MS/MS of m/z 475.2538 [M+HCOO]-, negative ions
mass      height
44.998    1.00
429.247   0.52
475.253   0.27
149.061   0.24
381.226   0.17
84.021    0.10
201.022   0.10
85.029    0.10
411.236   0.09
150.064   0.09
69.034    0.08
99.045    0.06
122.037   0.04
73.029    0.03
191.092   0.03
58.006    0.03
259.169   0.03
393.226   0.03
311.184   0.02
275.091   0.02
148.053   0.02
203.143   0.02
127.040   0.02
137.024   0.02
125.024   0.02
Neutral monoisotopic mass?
430.2567
Formulas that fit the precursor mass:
C21H41F3OS2 (+1.2 ppm), C23H37ClF2N2O (-1.5 ppm), C20H40F2O5S (-2.0 ppm), C22H38O8 (-2.5 ppm), C18H40ClFN4O2S (+2.7 ppm); 36 CHNOPSFCl formulas within 5 ppm
What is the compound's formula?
C22H38O8
MS2 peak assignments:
429.247 C22H37O8-; 381.226 C21H33O6-; 149.061 C9H9O2-; 84.021 C4H4O2-; 44.998 CHO2-
Neutral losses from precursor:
CH2O2 (formic acid from the adduct) to 429.247
How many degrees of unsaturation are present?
4
Any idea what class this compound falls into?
Carbohydrates and carbohydrate conjugates
Proposed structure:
COC1OC(OC)C(O)(CCC2(C)C(C)CCC3(C)C2CC(O)C(O)C32CO2)C1O
Instrument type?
Orbitrap ID-X, MSn scans merged into one pseudo-MS2
CE:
stepped or merged NCE 20/30/40/60
